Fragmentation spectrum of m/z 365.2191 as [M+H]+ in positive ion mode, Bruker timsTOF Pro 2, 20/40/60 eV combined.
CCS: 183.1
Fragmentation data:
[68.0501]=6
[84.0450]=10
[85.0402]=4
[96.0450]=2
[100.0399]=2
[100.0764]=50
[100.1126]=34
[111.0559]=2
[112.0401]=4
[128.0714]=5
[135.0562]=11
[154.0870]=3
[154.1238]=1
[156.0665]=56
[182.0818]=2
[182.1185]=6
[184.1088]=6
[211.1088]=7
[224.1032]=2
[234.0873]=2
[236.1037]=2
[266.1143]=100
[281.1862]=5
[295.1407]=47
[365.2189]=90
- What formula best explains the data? C18H28N4O4
- Give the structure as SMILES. O=C(C1CC(=O)N(C(CC)CC)C1)N1CC(OC)CC1c1nnc(C)o1
